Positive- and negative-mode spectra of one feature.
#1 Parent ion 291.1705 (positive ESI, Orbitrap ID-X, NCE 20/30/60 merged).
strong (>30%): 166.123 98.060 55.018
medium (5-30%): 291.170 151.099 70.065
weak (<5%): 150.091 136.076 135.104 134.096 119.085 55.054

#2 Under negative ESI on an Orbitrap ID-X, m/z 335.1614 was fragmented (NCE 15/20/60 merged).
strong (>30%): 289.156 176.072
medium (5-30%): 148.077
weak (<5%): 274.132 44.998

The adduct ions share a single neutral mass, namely 290.1632 from 291.1705 as [M+H]+, 290.1632 from 335.1614 as [M+HCOO]-.
Q: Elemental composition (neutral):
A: C16H22N2O3
Q: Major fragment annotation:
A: from the [M+HCOO]- precursor, 289.156 C16H21N2O3-, 274.132 C15H18N2O3-, 176.072 C10H10NO2-, 148.077 C9H10NO-
Q: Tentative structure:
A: COc1cc(C)c(NC(=O)C2CCCC(=O)N2)c(C)c1C
